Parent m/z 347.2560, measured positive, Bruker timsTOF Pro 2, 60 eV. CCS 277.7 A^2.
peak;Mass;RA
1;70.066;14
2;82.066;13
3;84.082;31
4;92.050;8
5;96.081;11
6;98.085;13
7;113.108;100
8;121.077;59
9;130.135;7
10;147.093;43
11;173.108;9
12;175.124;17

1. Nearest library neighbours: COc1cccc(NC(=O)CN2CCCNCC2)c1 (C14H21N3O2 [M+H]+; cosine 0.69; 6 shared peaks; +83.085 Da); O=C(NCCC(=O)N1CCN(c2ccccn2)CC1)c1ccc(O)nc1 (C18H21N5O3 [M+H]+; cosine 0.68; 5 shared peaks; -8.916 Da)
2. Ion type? [M+H]+
3. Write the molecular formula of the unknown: C18H30N6O
4. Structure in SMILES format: Cc1ccc(N2CCC(NC(=O)N3CCN(C)CC3CN)CC2)nc1
